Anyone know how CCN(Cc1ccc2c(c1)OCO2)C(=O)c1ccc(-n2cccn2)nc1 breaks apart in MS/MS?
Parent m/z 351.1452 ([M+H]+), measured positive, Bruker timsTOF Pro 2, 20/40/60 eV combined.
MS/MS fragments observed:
77.039 = 71
78.034 = 42
79.055 = 26
105.033 = 33
106.029 = 46
117.045 = 34
118.052 = 20
121.040 = 54
135.044 = 506
144.056 = 51
145.064 = 141
147.055 = 30
172.051 = 121
174.066 = 222
178.087 = 112
200.069 = 27
201.077 = 79
215.093 = 119
217.109 = 22
351.146 = 1000
CCS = 182.2
